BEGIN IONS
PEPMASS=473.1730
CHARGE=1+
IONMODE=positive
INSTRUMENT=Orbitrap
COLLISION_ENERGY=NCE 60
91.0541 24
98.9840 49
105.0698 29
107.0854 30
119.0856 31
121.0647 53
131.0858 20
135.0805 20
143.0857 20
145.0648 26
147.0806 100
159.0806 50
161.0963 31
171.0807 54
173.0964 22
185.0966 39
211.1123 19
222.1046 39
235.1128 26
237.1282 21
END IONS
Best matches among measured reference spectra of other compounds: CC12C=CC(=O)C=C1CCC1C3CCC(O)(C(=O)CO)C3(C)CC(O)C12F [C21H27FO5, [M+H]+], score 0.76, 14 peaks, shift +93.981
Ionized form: [M+H]+
Anyone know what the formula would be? C22H30FO8P
Which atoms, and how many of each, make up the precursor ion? C22H31FO8P+
Write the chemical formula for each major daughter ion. 222.1046 C13H15FO2+, 185.0966 C13H13O+, 171.0807 C12H11O+, 161.0963 C11H13O+, 159.0806 C11H11O+, 147.0806 C10H11O+, 121.0647 C8H9O+, 98.9840 H4O4P+
